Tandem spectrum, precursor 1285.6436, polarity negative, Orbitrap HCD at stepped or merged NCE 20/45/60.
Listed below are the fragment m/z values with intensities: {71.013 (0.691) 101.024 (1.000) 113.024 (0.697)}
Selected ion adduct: [M-H]-. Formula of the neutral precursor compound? C60H102O29. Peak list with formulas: 113.024 C5H5O3-, 101.024 C4H5O3-, 71.013 C3H3O2-. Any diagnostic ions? 113.024 = hexuronic-acid or hexose ring fragment. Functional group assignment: alcohol; glycoside; steroid-type tetracycle. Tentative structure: CC(CCC(OC1OC(COC2OC(CO)C(O)C(O)C2O)C(O)C(O)C1OC1OC(CO)C(O)C(O)C1O)C(C)(C)O)C1CCC2(C)C3CC=C4C(CCC(OC5OC(CO)C(OC6OC(CO)C(O)C(O)C6O)C(O)C5O)C4(C)C)C3(C)C(O)CC12C. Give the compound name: Isomogroside V.
